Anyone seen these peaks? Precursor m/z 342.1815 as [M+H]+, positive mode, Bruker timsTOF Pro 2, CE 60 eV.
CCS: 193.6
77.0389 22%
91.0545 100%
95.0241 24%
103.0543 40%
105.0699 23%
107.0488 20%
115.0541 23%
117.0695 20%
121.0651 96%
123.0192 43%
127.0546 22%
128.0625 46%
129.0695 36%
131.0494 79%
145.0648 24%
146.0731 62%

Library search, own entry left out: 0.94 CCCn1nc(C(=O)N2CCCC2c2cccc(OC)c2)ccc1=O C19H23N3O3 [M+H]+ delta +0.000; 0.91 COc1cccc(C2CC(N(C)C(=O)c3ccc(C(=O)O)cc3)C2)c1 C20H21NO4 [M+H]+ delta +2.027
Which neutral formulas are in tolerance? C19H23N3O3 (+0.8 ppm), C14H26F3N3OS (-1.9 ppm), C16H27N3O3S (-9.1 ppm), C16H33Cl2NS (+9.2 ppm); 42 CHNOPSFCl formulas within 10 ppm
Q: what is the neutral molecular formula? C19H23N3O3
What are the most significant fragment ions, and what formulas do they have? 131.0494 C9H7O+, 121.0651 C8H9O+, 91.0545 C7H7+
RDBE: 10
Proposed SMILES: CCCn1nc(C(=O)NC(c2ccc(OC)cc2)C2CC2)ccc1=O
Exam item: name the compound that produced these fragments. N-[cyclopropyl(4-methoxyphenyl)methyl]-6-oxo-1-propyl-1,6-dihydropyridazine-3-carboxamide
